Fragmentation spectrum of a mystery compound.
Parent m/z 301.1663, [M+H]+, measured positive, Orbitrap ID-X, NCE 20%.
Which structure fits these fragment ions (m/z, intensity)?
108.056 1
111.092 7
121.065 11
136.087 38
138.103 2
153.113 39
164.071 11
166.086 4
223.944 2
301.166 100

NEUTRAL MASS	300.1586
FORMULA	C16H20N4O2
SMILES	CCn1ncc(C=NNC(=O)Cc2ccc(OC)cc2)c1C
